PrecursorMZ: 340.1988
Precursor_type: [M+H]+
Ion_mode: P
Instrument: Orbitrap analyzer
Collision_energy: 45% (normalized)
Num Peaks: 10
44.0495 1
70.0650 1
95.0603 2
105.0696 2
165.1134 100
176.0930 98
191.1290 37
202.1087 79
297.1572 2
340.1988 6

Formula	C16H21N9
Smiles	CN(C)c1cc(N2CCN(c3ncnc4c3cnn4C)CC2)ncn1
